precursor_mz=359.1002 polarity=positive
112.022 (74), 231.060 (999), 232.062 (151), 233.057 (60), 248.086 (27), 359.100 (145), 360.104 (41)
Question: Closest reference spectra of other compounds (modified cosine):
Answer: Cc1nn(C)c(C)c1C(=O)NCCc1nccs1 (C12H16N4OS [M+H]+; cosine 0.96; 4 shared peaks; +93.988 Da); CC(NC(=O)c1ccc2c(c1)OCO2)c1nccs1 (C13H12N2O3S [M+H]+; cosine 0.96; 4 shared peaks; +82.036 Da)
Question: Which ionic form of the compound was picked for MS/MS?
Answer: [M+H]+
Question: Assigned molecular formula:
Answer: C17H18N4OS2
Question: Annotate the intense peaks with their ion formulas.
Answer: 231.060 C12H11N2OS+; 112.022 C5H6NS+
Question: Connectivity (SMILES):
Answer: O=C(NC(C)c1nccs1)c1cccc(NCc2nc(C)cs2)c1
Question: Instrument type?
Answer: Bruker timsTOF Pro 2
Question: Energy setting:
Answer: 20 eV
Question: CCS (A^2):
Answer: 185.2
